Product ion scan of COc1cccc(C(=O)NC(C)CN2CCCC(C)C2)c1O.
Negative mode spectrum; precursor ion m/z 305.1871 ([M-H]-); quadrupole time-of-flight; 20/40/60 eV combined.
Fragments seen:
> 30 %:
305.188 [C17H25N2O3-] 290.164 [C16H22N2O3-] 192.066 [C10H10NO3-] 178.051 [C9H8NO3-] 109.030 [C6H5O2-]
5–30 %:
108.022 [C6H4O2-]
≤ 5 %:
151.039 [C8H7O3-]
Collision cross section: 179.7
